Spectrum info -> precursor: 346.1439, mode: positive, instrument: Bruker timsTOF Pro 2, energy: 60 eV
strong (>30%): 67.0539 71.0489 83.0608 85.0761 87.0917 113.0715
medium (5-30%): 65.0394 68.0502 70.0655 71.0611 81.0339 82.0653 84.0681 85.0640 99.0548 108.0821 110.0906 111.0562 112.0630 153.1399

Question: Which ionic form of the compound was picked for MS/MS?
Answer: [M+H]+
Question: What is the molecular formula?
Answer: C14H23N3O5S
Question: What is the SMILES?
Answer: O=C(NC1CC1)C(=O)N1CCN(S(=O)(=O)CC2CCCO2)CC1
